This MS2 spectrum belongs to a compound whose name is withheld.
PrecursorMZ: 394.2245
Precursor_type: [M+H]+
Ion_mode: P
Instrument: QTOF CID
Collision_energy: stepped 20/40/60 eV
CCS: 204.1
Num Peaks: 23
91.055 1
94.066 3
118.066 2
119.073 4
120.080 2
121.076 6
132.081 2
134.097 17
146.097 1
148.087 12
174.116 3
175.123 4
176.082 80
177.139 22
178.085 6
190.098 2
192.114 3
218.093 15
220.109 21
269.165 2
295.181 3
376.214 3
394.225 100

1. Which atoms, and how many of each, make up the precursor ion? C22H28N5O2+
2. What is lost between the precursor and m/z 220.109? C11H14N2
3. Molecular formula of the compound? C22H27N5O2
4. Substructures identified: amide, phenol, aniline nitrogen, benzene ring, piperazine, pyrazole, pyrimidine
5. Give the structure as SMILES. Cc1ccccc1N1CCN(C(=O)CCc2c(C)nc3cc(O)nn3c2C)CC1
